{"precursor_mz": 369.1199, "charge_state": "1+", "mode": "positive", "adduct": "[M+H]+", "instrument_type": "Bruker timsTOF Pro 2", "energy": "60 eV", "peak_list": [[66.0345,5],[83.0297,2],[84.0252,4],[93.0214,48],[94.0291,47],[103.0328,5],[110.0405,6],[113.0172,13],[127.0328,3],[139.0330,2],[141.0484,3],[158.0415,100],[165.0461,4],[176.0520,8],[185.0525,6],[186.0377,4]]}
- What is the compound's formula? C16H18F2N4O2S
- Which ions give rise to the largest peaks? 185.0525 C8H7F2N2O+, 158.0415 C7H6F2NO+, 113.0172 C4H5N2S+, 110.0405 C6H5FN+, 94.0291 C5H4NO+
- double_bond_equivalents: 9
- Proposed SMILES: O=C(c1cccc(OCC(F)F)n1)N1CCCN(c2nccs2)CC1
- Common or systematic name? 1-[6-(2,2-difluoroethoxy)pyridine-2-carbonyl]-4-(1,3-thiazol-2-yl)-1,4-diazepane
